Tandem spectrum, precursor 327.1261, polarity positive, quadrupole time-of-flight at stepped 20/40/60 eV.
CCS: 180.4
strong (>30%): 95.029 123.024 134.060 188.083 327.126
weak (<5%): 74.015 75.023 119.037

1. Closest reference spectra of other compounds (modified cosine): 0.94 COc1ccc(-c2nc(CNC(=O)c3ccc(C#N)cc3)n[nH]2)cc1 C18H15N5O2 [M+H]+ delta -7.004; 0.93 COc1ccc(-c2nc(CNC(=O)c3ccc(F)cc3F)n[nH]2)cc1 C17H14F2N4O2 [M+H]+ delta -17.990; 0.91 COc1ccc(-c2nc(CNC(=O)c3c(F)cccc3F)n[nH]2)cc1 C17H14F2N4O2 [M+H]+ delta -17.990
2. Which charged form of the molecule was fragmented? [M+H]+
3. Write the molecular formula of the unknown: C17H15FN4O2
4. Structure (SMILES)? COc1ccc(-c2nc(CNC(=O)c3cccc(F)c3)n[nH]2)cc1
